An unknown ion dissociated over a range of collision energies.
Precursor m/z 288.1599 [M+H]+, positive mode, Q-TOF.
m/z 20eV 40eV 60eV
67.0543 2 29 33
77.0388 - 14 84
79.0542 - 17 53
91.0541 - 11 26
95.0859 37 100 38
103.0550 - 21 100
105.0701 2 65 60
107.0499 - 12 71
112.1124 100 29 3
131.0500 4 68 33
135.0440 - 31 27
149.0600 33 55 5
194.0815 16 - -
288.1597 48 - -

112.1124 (C7H14N+) is most intense at low collision energy but is overtaken by 103.0550 (C8H7+) at high collision energy.
FRAGMENTS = 194.0815 C10H12NO3+; 149.0600 C9H9O2+; 135.0440 C8H7O2+; 131.0500 C9H7O+; 112.1124 C7H14N+; 107.0499 C7H7O+; 105.0701 C8H9+; 103.0550 C8H7+
FORMULA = C17H21NO3
SMILES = O=C(CCc1ccc(C(=O)O)cc1)NCC1CC=CCC1
